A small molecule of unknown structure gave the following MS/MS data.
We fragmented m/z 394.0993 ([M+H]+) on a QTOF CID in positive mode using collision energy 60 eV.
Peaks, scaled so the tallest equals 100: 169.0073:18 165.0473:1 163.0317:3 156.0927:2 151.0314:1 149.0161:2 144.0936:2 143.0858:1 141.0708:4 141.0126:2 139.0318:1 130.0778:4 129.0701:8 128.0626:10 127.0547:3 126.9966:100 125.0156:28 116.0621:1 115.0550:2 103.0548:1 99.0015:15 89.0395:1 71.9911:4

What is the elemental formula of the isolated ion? C18H21ClN3O3S+
Fragment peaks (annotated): 169.0073 C6H5N2O2S+; 126.9966 C4H3N2OS+; 125.0156 C7H6Cl+
What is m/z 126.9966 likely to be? C4H3N2OS+
Which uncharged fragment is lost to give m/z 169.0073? C12H16ClNO
Proposed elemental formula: C18H20ClN3O3S
Sum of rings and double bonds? 10
Which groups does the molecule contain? amide; benzene ring; thiazole; aryl chloride
Propose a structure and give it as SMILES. CC(=O)Nc1nc(C(=O)NCC2(c3cccc(Cl)c3)CCOCC2)cs1
